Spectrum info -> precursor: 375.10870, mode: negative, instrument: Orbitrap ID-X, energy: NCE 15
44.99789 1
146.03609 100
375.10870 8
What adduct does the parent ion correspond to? [M-H]-
State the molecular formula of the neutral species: C18H15F3N4O2
Which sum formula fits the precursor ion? C18H14F3N4O2-
Main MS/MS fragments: 146.03609 C7H4N3O-
Candidate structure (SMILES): O=C(CCCn1nnc2ccccc2c1=O)Nc1ccc(C(F)(F)F)cc1
